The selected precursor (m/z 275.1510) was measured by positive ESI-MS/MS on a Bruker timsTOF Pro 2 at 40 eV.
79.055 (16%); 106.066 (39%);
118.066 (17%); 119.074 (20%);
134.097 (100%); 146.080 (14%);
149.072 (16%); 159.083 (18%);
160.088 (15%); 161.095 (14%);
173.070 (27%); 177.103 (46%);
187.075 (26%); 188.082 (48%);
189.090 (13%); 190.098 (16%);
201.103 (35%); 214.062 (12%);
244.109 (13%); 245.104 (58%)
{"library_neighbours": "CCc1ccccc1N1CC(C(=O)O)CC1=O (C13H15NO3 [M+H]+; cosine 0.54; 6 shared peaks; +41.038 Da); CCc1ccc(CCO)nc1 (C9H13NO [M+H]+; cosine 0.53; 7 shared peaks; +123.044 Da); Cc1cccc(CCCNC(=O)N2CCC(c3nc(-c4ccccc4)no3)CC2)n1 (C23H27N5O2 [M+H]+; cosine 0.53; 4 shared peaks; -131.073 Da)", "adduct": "[M+H]+", "neutral_mass": "274.1430", "formula": "C14H18N4O2", "fragments": "245.104 C12H13N4O2+, 188.082 C10H10N3O+, 134.097 C9H12N+", "groups": "aniline nitrogen; benzene ring; pyrimidine", "smiles": "CCN(C)c1cccc(Nc2cc(=O)n(C)c(=O)[nH]2)c1"}
